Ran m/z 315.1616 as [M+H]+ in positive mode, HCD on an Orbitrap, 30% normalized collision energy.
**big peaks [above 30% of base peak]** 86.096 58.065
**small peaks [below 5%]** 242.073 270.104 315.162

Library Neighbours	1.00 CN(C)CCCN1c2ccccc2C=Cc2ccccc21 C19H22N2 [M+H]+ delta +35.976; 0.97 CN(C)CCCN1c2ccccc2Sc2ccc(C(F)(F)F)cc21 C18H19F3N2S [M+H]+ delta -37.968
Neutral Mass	314.1550
Candidate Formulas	C13H24F2O6 (+0.7 ppm), C17H27FS2 (+1.6 ppm), C19H23ClN2 (-2.1 ppm), C9H23FN6O3S (+2.2 ppm); 16 CHNOPSFCl formulas within 5 ppm
Formula	C19H23ClN2
Precursor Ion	C19H24ClN2+
Fragments	242.073 C15H13ClN+, 86.096 C5H12N+, 58.065 C3H8N+
Groups	tertiary amine; aniline nitrogen; benzene ring; aryl chloride
Smiles	CN(C)CCCN1c2ccccc2CCc2ccc(Cl)cc21
Name	clomipramine
